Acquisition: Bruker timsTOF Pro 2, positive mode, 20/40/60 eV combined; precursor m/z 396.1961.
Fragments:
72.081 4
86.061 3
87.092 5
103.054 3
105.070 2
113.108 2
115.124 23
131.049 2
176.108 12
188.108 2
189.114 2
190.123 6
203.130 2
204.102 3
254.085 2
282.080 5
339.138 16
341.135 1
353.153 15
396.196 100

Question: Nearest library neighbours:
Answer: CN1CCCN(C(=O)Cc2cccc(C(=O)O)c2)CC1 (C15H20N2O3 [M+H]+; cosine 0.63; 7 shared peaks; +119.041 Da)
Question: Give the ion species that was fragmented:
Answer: [M+H]+
Question: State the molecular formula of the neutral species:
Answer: C19H29N3O4S
Question: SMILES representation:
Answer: c1cc(CCC(=O)N2CCCN(C)CC2)ccc1S(=O)(=O)N1CCOCC1
